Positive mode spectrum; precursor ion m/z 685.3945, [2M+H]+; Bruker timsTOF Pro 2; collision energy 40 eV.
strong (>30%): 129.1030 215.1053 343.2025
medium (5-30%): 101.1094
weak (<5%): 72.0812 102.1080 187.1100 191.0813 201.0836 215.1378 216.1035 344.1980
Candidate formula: C20H26N2O3. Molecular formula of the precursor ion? C40H53N4O6+. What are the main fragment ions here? 343.2025 C20H27N2O3+; 215.1053 C14H15O2+; 129.1030 C6H13N2O+. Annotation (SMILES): Cc1cc2c(cc1C)C1(CCO2)CC1C(=O)N1CCCN(C)C(=O)C1.
